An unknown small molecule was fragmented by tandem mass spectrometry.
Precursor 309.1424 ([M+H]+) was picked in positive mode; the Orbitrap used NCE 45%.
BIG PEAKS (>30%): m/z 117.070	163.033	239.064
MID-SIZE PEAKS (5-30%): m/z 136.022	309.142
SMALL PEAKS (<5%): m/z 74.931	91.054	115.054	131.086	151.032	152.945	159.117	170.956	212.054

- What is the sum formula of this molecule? C19H20N2S
- What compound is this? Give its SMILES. CC(C)C1CN2C(=NC1c1ccccc1)Sc1ccccc12
